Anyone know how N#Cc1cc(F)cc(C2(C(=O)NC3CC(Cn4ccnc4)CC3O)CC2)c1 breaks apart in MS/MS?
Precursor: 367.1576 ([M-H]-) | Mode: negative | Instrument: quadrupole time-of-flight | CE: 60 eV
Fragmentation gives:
67.031:0.12|100.020:0.34|114.034:0.07|120.025:1.00|138.036:0.06|140.050:0.73|158.040:0.61
